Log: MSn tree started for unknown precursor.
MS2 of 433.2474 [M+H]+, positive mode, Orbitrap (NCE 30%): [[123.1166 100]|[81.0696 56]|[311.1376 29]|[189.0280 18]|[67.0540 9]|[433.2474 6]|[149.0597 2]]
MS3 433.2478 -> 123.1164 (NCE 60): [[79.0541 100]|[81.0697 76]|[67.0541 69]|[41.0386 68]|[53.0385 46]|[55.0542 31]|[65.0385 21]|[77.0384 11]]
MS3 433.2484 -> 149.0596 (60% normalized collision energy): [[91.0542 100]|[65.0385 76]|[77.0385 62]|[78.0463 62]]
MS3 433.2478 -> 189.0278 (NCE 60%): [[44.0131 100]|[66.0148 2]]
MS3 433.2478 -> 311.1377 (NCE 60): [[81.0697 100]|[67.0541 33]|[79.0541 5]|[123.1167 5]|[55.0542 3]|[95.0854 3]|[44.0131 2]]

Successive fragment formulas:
C22H33F4N2O2+ -(C13H18F4N2O2)-> C9H15+
C22H33F4N2O2+ -(C18H28)-> C4H5F4N2O2+
C22H33F4N2O2+ -(C9H14)-> C13H19F4N2O2+
Question: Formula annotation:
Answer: C22H32F4N2O2
Question: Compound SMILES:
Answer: CC(NC(=O)C(F)(F)C(F)(F)C(=O)NC(C)C1CC2CCC1C2)C1CC2CCC1C2
